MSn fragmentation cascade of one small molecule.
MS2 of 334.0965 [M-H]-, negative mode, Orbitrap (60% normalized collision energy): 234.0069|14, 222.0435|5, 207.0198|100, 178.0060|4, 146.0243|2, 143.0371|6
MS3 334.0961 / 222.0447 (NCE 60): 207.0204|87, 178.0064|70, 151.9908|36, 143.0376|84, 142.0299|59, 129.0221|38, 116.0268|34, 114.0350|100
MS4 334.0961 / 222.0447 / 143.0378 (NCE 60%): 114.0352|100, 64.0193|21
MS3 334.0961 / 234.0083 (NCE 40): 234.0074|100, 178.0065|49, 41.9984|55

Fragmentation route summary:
C16H17ClN3O3-, minus C6H8O2 gives C10H9ClN3O-
C16H17ClN3O3-, minus C6H12O gives C10H5ClN3O2-
Q: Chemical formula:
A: C16H18ClN3O3
Q: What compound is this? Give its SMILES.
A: COc1ccc(Cl)cc1-c1cc(NC(=O)CC2CCOC2)n[nH]1
